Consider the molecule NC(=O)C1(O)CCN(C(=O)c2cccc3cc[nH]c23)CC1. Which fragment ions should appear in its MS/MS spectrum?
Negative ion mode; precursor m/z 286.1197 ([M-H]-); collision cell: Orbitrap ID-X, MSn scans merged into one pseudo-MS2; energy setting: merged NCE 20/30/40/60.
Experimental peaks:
41.9984=65
69.0345=2
114.0350=14
116.0506=89
141.0459=100
159.0563=95
241.0979=6
286.1195=15
